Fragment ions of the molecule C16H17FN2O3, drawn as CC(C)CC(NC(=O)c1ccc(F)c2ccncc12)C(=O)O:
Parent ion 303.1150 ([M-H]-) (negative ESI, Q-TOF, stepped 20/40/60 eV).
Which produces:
<peak mz="100.019" i="6"/>
<peak mz="120.026" i="10"/>
<peak mz="146.041" i="100"/> (C9H5FN-)
<peak mz="200.040" i="5"/> (C11H5FN2O-)
<peak mz="239.119" i="4"/> (C15H15N2O-)
<peak mz="257.110" i="8"/> (C15H14FN2O-)
<peak mz="259.126" i="63"/> (C15H16FN2O-)
<peak mz="303.116" i="35"/> (C16H16FN2O3-)
Collision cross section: 174.8
